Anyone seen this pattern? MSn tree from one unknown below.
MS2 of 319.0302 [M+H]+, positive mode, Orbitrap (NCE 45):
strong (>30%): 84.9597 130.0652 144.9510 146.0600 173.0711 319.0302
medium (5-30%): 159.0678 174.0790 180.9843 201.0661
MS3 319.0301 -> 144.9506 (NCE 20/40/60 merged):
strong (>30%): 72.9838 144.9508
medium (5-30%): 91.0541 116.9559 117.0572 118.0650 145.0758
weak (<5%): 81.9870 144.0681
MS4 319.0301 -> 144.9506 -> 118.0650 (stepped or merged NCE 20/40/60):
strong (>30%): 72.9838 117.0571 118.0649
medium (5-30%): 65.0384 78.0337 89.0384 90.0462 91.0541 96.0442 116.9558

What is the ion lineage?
C15H12ClN2O2S+ -(C10H10N2O)-> C5H2ClOS+
1. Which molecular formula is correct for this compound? C15H11ClN2O2S
2. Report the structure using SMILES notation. O=C(NCc1ccnc(-c2ccco2)c1)c1ccc(Cl)s1
